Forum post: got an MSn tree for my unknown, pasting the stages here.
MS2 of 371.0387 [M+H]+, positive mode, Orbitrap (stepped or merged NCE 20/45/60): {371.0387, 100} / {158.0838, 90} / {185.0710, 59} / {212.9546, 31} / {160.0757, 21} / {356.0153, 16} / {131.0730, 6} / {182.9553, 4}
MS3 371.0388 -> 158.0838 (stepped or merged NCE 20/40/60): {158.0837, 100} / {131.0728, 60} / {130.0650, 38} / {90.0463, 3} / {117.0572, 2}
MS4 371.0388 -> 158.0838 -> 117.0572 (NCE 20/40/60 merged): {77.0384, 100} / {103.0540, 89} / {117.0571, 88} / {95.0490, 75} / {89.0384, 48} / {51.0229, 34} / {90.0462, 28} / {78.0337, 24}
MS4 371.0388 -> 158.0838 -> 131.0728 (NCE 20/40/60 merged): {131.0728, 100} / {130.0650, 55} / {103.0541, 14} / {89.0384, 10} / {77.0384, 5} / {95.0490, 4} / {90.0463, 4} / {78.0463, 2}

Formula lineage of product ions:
C18H16BrN2O2+ -(C8H6BrO2)-> C10H10N2+ -(C2H3N)-> C8H7N+
C18H16BrN2O2+ -(C8H6BrO2)-> C10H10N2+ -(CHN)-> C9H9N+
Formula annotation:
C18H15BrN2O2
So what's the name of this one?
5-bromo-2-methoxy-N-(2-methylquinolin-5-yl)benzamide
Tentative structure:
COc1ccc(Br)cc1C(=O)Nc1cccc2nc(C)ccc12
